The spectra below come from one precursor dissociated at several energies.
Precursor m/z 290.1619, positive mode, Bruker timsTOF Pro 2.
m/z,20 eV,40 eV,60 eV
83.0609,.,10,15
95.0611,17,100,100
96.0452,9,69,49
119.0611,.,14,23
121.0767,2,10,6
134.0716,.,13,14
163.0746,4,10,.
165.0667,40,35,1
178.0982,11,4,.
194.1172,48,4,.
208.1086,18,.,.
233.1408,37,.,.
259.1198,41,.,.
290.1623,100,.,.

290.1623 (C14H20N5O2+) rules the low-energy spectrum, and 95.0611 (C5H7N2+) rules the high-energy one.
adduct	[M+H]+
formula	C14H19N5O2
smiles	Cc1cc(CNC2CC(=O)N(C)C2c2ccnn2C)on1
name	(4R,5R)-1-methyl-4-{[(3-methyl-1,2-oxazol-5-yl)methyl]amino}-5-(1-methyl-1H-pyrazol-5-yl)pyrrolidin-2-one
